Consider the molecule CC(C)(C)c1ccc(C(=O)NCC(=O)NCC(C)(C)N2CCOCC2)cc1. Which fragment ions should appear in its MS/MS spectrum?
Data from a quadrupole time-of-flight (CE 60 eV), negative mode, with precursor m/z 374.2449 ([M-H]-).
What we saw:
s (over 30%) at m/z 133.102 [C10H13-]	172.112 [C12H14N-].
m (5 to 30%) at m/z 70.068 [C4H8N-]	84.045 [C4H6NO-]	98.061 [C5H8NO-]	157.088	176.105	188.107 [C12H14NO-]	190.120	190.126	212.136	216.101 [C13H14NO2-]	269.167 [C17H21N2O-]	287.174 [C17H23N2O2-].
